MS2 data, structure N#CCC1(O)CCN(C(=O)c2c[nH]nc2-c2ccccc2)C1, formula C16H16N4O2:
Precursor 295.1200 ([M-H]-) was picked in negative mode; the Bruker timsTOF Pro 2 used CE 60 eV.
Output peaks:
[114.046, 43]; [115.055, 41]; [116.052, 5]; [142.054, 13] <C9H6N2->; [143.061, 100] <C9H7N2->; [169.040, 7] <C10H5N2O->; [170.046, 18]
CCS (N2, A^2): 179.7
